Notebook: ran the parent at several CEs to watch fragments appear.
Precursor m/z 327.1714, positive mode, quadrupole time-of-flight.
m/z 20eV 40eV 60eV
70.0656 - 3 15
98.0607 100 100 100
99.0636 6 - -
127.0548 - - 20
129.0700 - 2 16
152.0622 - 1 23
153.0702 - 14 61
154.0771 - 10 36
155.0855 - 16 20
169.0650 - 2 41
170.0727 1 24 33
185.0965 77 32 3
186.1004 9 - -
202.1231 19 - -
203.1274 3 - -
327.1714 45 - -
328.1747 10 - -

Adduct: [M+H]+
Formula: C19H22N2O3
Smiles: c1cc2ccccc2c(CCNC(=O)C2CCC(=O)N2C)c1OC
